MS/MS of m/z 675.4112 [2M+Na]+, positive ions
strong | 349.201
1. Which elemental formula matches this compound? C19H26N4O
2. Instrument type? Bruker timsTOF Pro 2
3. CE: 20/40/60 eV combined
4. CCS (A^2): 253.7
